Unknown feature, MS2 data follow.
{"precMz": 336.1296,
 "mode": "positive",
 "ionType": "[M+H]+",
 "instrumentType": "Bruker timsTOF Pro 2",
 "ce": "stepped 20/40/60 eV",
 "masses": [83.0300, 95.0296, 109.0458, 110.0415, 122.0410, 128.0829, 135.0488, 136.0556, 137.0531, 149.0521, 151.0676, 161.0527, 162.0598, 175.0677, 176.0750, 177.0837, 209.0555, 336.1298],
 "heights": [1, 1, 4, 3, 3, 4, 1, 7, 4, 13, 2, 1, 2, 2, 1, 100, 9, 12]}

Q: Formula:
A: C15H18FN5OS
Q: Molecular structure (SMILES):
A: O(C)CCn1cnnc1SCc1nc2cc(F)ccc2n1CC
